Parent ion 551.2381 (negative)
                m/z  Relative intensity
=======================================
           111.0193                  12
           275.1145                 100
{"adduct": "[2M-H]-", "formula": "C13H16N4O3", "smiles": "Cc1ccc(C(=O)NCCn2cnc(C(=O)O)c2)n1C", "instrument": "Bruker timsTOF Pro 2", "collision_energy": "20 eV", "ccs": "228.4"}
